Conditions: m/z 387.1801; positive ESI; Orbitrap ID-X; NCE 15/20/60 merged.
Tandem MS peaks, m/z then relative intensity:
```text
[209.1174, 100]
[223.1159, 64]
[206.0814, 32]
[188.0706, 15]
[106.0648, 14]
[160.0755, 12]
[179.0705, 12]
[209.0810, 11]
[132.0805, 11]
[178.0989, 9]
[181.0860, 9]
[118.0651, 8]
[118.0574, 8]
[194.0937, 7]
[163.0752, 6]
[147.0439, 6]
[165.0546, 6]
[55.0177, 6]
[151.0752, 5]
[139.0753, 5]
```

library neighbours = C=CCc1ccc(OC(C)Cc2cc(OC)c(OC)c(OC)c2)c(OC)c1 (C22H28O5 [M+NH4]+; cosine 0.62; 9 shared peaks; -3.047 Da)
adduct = [M+H]+
formula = C22H26O6
groups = aldehyde, methoxy, benzene ring
smiles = COc1cc(C=CC=O)ccc1OC(C)Cc1cc(OC)c(OC)c(OC)c1
